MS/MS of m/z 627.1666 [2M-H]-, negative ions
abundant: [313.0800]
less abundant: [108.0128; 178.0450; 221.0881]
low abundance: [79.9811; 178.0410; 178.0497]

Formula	C12H18N4O2S2
Groups	sulfonamide; thiophene; pyrimidine
Smiles	CCc1cc2c(NCCNS(=O)(=O)CC)ncnc2s1
Instrument	Bruker timsTOF Pro 2
Collision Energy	stepped 20/40/60 eV
Ccs	233.7
